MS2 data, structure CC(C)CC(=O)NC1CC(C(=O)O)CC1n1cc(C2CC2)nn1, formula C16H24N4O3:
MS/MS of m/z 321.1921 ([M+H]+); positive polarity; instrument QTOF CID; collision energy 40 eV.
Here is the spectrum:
High (> 30 %):
82.066 [C5H8N+],128.071 [C6H10NO2+]
Mid (5–30 %):
110.061 [C6H8NO+],110.072 [C5H8N3+],146.097 [C10H12N+],191.118
Low (≤ 5 %):
80.050 [C5H6N+],108.081 [C7H10N+],118.065,120.082 [C8H10N+],131.073,132.081,163.088,181.098,209.129,237.135 [C11H17N4O2+]
CCS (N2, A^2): 174.6
